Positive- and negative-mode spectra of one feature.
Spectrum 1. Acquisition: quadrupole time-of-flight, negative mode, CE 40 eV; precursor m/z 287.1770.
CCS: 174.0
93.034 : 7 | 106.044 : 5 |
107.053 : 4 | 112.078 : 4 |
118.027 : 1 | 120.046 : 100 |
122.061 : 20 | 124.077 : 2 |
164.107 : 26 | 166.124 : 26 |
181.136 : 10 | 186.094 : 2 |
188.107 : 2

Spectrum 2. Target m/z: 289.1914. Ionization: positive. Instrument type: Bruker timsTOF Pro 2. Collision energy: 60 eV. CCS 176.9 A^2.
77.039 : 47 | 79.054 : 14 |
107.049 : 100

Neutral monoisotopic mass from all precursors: 288.1843 from 287.1770 as [M-H]-; 288.1841 from 289.1914 as [M+H]+.
1. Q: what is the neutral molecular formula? C17H24N2O2
2. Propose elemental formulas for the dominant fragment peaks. from the [M+H]+ precursor, 107.049 C7H7O+, 79.054 C6H7+, 77.039 C6H5+
3. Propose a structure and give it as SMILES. O=C(NCC1CC1)C1(NCc2cccc(O)c2)CCCC1
